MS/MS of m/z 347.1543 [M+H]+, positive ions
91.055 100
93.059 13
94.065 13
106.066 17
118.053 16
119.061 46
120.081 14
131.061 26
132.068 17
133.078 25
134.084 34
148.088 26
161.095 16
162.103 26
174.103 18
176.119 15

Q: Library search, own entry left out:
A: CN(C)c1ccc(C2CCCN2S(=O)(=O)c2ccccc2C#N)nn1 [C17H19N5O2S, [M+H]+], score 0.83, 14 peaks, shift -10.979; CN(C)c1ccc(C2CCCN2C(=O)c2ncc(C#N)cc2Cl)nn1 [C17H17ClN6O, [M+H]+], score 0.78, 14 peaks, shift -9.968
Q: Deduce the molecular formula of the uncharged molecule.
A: C17H22N4O2S
Q: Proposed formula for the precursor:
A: C17H23N4O2S+
Q: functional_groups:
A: sulfonamide, benzene ring, pyrrolidine
Q: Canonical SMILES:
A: Cc1ccccc1S(=O)(=O)N1CCCC1c1ccc(N(C)C)nn1
Q: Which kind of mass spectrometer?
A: Bruker timsTOF Pro 2
Q: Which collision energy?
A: 60 eV
Q: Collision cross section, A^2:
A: 179.1
